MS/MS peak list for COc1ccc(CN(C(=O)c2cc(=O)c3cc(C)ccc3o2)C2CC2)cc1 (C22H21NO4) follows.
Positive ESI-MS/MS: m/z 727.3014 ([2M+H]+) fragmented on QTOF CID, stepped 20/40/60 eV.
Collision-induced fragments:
161.058  24%, 364.157  100%
